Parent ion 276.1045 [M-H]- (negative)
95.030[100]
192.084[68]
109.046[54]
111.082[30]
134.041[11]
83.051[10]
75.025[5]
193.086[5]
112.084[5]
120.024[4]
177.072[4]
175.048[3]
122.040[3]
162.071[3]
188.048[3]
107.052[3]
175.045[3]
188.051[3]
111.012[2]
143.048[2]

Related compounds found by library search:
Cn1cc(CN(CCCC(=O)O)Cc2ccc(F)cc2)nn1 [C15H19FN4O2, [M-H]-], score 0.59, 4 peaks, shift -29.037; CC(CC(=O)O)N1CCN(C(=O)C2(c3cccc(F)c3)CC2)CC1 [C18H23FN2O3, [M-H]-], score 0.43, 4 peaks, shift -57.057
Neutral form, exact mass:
277.1114
Formula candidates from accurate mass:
C7H18ClF2N5O2 (+0.2 ppm), C15H16FNO3 (+1.3 ppm), C10H19F4NOS (-2.1 ppm); 21 CHNOPSFCl formulas within 10 ppm
Determine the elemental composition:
C15H16FNO3
Assign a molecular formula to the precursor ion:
C15H15FNO3-
Which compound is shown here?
2-{cyclopropyl[(3-fluorophenyl)methyl]carbamoyl}cyclopropane-1-carboxylic acid
Elucidated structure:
O=C(O)C1CC1C(=O)N(Cc1cccc(F)c1)C1CC1
MS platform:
Bruker timsTOF Pro 2
Which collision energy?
40 eV
CCS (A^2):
163.9
